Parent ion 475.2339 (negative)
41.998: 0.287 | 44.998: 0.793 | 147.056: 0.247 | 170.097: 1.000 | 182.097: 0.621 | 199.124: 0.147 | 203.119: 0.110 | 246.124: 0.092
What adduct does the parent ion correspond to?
[M+HCOO]-
Formula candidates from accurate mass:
C25H34O6 (+0.4 ppm), C16H28F2N10O2 (-1.8 ppm), C26H30N4O2 (-2.7 ppm), C22H26N10 (+3.5 ppm), C19H36F2O8 (-4.9 ppm); 50 CHNOPSFCl formulas within 5 ppm
Provide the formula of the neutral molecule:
C26H30N4O2
Key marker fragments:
41.998 = cyanate
Which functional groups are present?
amide; aniline nitrogen; benzene ring; indole; piperidine
Deduced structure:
c1ccc2cc(C3CCN(C(=O)c4ccc(N5CCCC(C(N)=O)C5)cc4)CC3)[nH]c2c1
MS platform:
Orbitrap ID-X
Which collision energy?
60% (normalized)
